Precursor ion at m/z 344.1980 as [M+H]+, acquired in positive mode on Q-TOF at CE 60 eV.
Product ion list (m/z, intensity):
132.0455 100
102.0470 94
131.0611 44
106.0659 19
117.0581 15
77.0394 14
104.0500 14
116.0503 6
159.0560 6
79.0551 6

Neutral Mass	343.1896
Precursor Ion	C19H26N3O3+
Formula	C19H25N3O3
Rdbe	9
Smiles	CCCc1nc(C(NC(=O)COC2CCCC2)c2ccccc2)no1
